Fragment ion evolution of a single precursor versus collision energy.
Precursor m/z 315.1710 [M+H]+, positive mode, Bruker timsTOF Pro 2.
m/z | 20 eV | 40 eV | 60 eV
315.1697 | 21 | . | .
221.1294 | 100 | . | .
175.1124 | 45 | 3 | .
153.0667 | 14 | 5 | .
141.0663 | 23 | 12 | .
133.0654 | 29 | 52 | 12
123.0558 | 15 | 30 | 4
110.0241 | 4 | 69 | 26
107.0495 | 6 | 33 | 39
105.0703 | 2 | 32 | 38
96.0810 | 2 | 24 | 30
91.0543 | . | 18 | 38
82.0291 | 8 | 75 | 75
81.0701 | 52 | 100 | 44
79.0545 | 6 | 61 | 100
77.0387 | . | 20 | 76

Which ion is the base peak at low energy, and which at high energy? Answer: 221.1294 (C12H17N2O2+) and 79.0545 (C6H7+), respectively.
Interpreted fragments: 221.1294 C12H17N2O2+, 175.1124 C12H15O+, 153.0667 C7H9N2O2+, 141.0663 C6H9N2O2+, 133.0654 C9H9O+, 123.0558 C6H7N2O+, 110.0241 C5H4NO2+, 107.0495 C7H7O+. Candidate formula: C18H22N2O3. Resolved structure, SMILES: Cc1cc(C(=O)N(C)C2CC(Oc3ccccc3)C2(C)C)on1.
